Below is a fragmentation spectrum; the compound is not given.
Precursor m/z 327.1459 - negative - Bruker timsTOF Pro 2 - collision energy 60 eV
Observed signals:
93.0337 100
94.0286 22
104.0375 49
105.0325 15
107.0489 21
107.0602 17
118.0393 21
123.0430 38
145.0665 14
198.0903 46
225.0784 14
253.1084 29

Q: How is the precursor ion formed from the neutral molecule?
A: [M-H]-
Q: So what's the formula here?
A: C17H20N4O3
Q: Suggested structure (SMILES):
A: COC1CN(C(=O)c2ccccc2OC2CC2)CC1c1c[nH]nn1
